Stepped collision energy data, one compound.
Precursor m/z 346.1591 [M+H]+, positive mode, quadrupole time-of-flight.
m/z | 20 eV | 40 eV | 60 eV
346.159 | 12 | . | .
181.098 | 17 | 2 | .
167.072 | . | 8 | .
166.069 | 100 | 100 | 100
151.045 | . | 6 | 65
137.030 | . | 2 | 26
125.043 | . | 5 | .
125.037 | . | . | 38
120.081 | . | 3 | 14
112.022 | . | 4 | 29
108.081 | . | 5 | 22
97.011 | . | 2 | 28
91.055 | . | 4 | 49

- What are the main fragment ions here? 181.098 C9H13N2O2+; 166.069 C9H12NS+; 151.045 C8H9NS+; 137.030 C7H7NS+; 112.022 C5H6NS+
- Top-ranked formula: C18H23N3O2S
- Report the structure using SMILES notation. CCN(Cc1nc2c(s1)CC(C)CC2)C(=O)c1cc(OC)ccn1
- Name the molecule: N-ethyl-4-methoxy-N-[(6-methyl-4,5,6,7-tetrahydro-1,3-benzothiazol-2-yl)methyl]pyridine-2-carboxamide
